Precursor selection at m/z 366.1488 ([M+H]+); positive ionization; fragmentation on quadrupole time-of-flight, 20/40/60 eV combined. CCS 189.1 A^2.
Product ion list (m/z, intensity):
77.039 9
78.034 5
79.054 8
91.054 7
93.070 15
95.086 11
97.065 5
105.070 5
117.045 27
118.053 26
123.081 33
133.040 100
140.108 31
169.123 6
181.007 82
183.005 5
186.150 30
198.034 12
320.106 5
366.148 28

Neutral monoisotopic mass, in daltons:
365.1409
Precursor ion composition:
C17H24N3O4S+
Main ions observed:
186.150 C10H20NO2+; 181.007 C7H5N2O2S+; 140.108 C8H14NO+; 123.081 C8H11O+; 117.045 C7H5N2+
Can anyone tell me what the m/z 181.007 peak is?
C7H5N2O2S+
Assign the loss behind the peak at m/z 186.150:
C7H4N2O2S
Suggest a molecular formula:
C17H23N3O4S
Sum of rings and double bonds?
8
Functional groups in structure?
sulfonamide; pyridine
Deduced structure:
CCOC1CC(NS(=O)(=O)c2c[nH]c3ncccc23)C12CCOCC2
